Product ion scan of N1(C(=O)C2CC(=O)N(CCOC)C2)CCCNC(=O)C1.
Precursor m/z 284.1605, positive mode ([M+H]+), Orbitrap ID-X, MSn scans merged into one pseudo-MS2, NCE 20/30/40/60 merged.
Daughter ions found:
56.049 149 C3H6N+
58.065 78 C3H8N+
82.065 180 C5H8N+
88.076 314 C4H10NO+
110.060 430 C6H8NO+
197.092 249 C9H13N2O3+
252.134 999 C12H18N3O3+
284.161 298 C13H22N3O4+
